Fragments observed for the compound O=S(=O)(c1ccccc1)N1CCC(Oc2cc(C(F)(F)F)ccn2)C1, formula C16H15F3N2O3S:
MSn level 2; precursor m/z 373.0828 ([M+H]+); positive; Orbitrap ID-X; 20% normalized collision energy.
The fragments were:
68.0493 4 C4H6N+
84.0443 2 C4H6NO+
95.0489 3
141.0004 23 C6H5O2S+
159.1168 2
164.0317 20 C6H5F3NO+
204.0630 9 C9H9F3NO+
210.0583 100 C10H12NO2S+
216.0629 5 C10H9F3NO+
373.0823 74 C16H16F3N2O3S+
